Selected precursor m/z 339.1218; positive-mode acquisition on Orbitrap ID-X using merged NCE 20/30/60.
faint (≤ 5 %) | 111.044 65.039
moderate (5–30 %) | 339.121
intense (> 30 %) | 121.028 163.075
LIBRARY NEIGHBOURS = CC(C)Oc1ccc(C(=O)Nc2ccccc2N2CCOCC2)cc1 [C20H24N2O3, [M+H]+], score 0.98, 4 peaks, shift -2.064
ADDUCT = [M+H]+
FORMULA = C20H18O5
FRAGMENTS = 163.075 C10H11O2+, 121.028 C7H5O2+, 111.044 C6H7O2+
SMILES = Cc1cc(=O)oc2cc(OC(=O)c3ccc(OC(C)C)cc3)ccc12
